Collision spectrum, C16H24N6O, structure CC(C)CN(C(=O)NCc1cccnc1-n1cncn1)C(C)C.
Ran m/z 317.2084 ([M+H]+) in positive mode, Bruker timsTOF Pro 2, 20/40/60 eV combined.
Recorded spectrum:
MID (5-30%) | 105.045	132.057	317.207
HIGH (>30%) | 100.076	116.144	142.124	159.067	202.073
Collision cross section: 176.7
